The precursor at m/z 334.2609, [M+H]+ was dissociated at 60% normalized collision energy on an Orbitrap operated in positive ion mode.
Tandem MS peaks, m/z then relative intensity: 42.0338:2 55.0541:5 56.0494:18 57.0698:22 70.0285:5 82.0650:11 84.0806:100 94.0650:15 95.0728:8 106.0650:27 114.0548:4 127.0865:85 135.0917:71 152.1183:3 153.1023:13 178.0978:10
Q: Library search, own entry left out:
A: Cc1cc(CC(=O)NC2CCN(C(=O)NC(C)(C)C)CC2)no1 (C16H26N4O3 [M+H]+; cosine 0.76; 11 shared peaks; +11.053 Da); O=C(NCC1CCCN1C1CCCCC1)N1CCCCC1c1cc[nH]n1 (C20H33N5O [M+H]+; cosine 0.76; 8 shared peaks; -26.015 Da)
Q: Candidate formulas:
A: C15H32FN5O2 (-1.1 ppm), C18H31N5O (+2.3 ppm), C16H36N3O2P (-2.7 ppm), C18H39NS2 (+3.7 ppm); 5 CHNOPSFCl formulas within 5 ppm
Q: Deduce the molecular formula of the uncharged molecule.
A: C18H31N5O
Q: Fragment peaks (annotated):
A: 153.1023 C8H13N2O+; 135.0917 C8H11N2+; 127.0865 C6H11N2O+; 106.0650 C7H8N+; 94.0650 C6H8N+; 84.0806 C5H10N+; 57.0698 C4H9+; 56.0494 C3H6N+
Q: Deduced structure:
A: CN(C)c1cccc(CNC(=O)NC2CCN(C(C)(C)C)CC2)n1
